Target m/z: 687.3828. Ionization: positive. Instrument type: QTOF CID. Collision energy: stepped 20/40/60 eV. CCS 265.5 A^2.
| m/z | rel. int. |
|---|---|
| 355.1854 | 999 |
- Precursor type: [2M+Na]+
- If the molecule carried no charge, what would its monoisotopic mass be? 332.1961
- Anyone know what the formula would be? C16H24N6O2
- Formula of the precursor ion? C32H48N12NaO4+
- Annotated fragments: 355.1854 C16H24N6NaO2+
- Compute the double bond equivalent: 8
